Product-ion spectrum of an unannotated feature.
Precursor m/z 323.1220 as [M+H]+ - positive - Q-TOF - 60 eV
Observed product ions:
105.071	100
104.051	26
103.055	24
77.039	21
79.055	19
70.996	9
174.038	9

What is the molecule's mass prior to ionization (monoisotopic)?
322.1140
Label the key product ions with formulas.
105.071 C8H9+, 104.051 C7H6N+, 103.055 C8H7+
Precursor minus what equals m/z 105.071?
C11H10N2OS
Signature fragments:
77.039 = phenyl
Which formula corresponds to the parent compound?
C19H18N2OS
DBE:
12
Annotation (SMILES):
CC(C(=O)NCc1csc(-c2ccccc2)n1)c1ccccc1
